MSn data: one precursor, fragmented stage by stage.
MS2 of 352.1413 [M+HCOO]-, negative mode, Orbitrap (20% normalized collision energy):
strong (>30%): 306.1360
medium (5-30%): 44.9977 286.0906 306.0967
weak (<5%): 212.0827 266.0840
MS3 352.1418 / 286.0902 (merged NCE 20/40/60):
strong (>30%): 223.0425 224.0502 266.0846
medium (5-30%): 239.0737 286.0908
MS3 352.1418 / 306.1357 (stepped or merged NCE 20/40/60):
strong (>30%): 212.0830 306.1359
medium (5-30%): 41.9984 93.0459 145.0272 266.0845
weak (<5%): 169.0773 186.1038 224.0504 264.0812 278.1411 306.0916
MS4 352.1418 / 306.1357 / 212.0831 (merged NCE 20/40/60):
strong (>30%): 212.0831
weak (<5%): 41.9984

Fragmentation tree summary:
C18H18N5O3-, minus CH2O2 gives C17H16N5O-, minus C5H6N2 gives C12H10N3O-
Neutral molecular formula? C17H17N5O
Canonical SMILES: Cc1cnc(C(=O)Nc2cccc(-c3nc(C)c(C)[nH]3)c2)cn1
